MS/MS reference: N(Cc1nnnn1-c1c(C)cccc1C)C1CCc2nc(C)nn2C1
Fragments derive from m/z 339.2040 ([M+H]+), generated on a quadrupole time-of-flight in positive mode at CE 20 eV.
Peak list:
165.114  100, 339.204  23, 159.092  7, 136.087  6, 110.071  3, 153.115  2
Ion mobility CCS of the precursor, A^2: 177.4
